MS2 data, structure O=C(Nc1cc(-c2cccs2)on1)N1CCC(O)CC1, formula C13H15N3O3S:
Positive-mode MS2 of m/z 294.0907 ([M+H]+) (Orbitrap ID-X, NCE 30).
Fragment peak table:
mass;Intensity
56.049;13
57.033;2
67.054;4
84.081;100
102.091;22
110.060;3
110.990;46
128.071;62
193.007;34
200.103;6
210.033;3
222.034;5
294.091;13
